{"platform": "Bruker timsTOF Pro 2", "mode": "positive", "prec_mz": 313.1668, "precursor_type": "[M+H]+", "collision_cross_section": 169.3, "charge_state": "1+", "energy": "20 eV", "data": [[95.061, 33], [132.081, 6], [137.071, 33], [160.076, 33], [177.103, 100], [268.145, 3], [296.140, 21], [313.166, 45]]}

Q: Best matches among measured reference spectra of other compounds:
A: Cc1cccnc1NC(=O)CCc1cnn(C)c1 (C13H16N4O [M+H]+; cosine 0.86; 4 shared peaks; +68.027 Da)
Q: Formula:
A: C17H20N4O2
Q: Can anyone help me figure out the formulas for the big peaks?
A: 177.103 C10H13N2O+; 160.076 C10H10NO+; 137.071 C7H9N2O+
Q: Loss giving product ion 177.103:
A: C7H8N2O
Q: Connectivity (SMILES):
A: Cn1cc(CCC(=O)N2CC(C(N)=O)Cc3ccccc32)cn1
